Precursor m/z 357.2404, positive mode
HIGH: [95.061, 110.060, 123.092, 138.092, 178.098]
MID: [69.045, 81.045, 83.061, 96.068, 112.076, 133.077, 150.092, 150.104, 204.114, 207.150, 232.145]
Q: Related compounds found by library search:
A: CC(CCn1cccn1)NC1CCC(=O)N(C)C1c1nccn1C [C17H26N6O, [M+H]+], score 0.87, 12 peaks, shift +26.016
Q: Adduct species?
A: [M+H]+
Q: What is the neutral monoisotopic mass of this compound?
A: 356.2325
Q: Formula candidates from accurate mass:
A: C19H28N6O (+1.9 ppm), C18H32N2O5 (+5.6 ppm), C13H33ClN6O3 (+8.0 ppm), C19H33FN2OS (+9.4 ppm); 27 CHNOPSFCl formulas within 10 ppm
Q: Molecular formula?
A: C19H28N6O
Q: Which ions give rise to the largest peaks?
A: 232.145 C13H18N3O+, 207.150 C12H19N2O+, 178.098 C9H12N3O+, 150.092 C9H12NO+, 138.092 C8H12NO+, 123.092 C7H11N2+, 110.060 C6H8NO+, 95.061 C5H7N2+
Q: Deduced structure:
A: CC(CCn1cccn1)NC1CCC(=O)N(C2CC2)C1c1nccn1C
Q: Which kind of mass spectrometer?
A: Bruker timsTOF Pro 2
Q: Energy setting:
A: 40 eV
Q: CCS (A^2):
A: 180.3
